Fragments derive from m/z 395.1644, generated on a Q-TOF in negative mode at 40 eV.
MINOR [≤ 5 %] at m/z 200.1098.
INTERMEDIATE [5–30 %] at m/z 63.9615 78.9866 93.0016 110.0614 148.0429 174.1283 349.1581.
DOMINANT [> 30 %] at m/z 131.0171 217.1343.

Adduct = [M+HCOO]-
Neutral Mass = 350.1664
Formula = C18H26N2O3S
Smiles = O=C(NC1CCCS(=O)(=O)C1)N1CCCCC1Cc1ccccc1
